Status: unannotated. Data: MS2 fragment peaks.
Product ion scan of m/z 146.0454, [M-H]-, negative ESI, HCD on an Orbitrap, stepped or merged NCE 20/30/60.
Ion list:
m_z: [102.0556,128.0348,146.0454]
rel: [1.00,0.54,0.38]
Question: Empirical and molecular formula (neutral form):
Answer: C5H9NO4
Question: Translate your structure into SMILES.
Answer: NC(CCC(=O)O)C(=O)O
Question: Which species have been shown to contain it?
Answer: Caenorhabditis elegans, Pisum sativum and 23 more
